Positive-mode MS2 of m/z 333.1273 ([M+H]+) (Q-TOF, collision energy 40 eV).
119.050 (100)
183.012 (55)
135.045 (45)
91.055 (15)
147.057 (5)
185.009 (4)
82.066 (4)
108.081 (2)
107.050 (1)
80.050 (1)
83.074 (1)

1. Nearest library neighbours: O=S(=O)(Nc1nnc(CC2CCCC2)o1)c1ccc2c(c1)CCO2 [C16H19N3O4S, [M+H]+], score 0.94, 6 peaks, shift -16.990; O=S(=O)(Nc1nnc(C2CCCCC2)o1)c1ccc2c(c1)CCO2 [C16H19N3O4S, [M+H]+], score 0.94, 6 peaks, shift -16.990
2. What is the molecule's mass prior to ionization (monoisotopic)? 332.1195
3. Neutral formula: C17H20N2O3S
4. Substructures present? sulfonamide, benzene ring, piperidine
5. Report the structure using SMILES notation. O=S(=O)(c1ccc2c(c1)CCO2)N1CCC(n2cccc2)CC1
6. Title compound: 1-(2,3-dihydro-1-benzofuran-5-sulfonyl)-4-(1H-pyrrol-1-yl)piperidine
